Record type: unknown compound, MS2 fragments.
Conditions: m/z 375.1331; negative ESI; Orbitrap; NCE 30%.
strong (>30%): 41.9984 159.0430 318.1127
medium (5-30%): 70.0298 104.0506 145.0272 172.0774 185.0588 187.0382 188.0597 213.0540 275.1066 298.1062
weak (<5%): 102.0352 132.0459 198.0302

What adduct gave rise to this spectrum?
[M-H]-
Which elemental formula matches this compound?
C20H19F3N2O2
Which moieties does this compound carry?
amide; benzene ring; trifluoromethyl
Give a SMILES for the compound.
CNC(=O)C(NC(=O)C1CC1c1ccc(C(F)(F)F)cc1)c1ccccc1
